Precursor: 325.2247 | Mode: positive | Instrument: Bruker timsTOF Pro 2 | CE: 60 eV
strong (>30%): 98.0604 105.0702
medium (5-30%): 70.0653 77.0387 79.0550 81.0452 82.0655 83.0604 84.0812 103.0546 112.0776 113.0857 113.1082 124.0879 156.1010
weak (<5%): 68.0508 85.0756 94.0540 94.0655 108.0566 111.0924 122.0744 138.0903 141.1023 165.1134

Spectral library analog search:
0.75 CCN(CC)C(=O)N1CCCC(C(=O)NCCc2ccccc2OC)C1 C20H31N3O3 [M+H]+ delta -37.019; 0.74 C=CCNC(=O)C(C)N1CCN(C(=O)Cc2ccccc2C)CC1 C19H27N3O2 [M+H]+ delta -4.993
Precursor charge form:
[M+H]+
Formula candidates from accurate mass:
C16H28N4O3 (+4.0 ppm), C13H32N4O3S (-6.4 ppm), C10H29N8O2P (+7.1 ppm), C11H26F2N8O (-7.2 ppm); 17 CHNOPSFCl formulas within 10 ppm
What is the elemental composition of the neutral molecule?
C16H28N4O3
Which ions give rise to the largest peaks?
113.1082 C6H13N2+, 98.0604 C5H8NO+, 84.0812 C5H10N+, 82.0655 C5H8N+, 79.0550 C6H7+
Candidate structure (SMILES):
CC(C)(O)C(=O)N1CCCN(Cc2noc(C(C)(C)C)n2)CC1
